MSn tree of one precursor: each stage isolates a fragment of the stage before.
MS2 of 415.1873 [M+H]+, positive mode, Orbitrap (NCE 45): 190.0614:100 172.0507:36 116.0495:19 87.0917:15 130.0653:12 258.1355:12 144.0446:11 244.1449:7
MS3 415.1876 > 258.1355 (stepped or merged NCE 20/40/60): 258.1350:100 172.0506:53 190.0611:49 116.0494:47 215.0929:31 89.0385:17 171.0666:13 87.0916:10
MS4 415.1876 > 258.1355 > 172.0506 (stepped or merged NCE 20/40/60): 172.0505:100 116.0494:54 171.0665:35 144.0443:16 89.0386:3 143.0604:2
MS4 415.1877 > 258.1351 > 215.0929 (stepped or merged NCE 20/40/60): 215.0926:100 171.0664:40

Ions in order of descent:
C23H23N6O2+ -(C10H7NO)-> C13H16N5O+ -(C4H10N2)-> C9H6N3O+
C23H23N6O2+ -(C10H7NO)-> C13H16N5O+ -(C2H5N)-> C11H11N4O+
FORMULA	C23H22N6O2
SMILES	O=C(Cc1c[nH]c2ccccc12)N1CCN(C(=O)c2cc(-c3ccncc3)n[nH]2)CC1
NAME	2-(1H-INDOL-3-YL)-1-{4-[5-(PYRIDIN-4-YL)-1H-PYRAZOLE-3-CARBONYL]PIPERAZIN-1-YL}ETHAN-1-ONE
